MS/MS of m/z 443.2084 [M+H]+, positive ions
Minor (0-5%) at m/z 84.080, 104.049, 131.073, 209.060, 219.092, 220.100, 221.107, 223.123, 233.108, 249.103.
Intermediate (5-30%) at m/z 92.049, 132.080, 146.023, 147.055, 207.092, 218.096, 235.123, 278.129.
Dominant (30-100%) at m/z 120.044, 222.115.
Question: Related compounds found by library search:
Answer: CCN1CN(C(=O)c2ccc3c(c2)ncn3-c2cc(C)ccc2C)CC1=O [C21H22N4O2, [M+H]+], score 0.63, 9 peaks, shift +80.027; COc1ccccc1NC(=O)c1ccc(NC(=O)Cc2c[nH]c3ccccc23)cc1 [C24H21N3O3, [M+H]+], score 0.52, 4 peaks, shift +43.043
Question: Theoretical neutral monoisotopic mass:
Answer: 442.2005
Question: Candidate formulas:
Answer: C26H26N4O3 (+1.4 ppm), C18H36ClN2O6P (+2.7 ppm), C25H31ClN2O3 (-2.7 ppm), C17H31F5O7 (+4.8 ppm); 81 CHNOPSFCl formulas within 5 ppm
Question: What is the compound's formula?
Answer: C26H26N4O3
Question: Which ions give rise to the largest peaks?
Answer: 235.123 C16H15N2+, 222.115 C15H14N2+, 218.096 C16H12N+, 146.023 C8H4NO2+, 120.044 C7H6NO+
Question: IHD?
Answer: 16
Question: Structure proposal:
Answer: c1(C(CNC(=O)Nc2ccccc2C(=O)OCC)c2cccnc2)cn(C)c2ccccc12
Question: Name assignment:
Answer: ETHYL 2-({[2-(1-METHYL-1H-INDOL-3-YL)-2-(PYRIDIN-3-YL)ETHYL]CARBAMOYL}AMINO)BENZOATE
Question: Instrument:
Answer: Orbitrap ID-X
Question: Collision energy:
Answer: 60% (normalized)
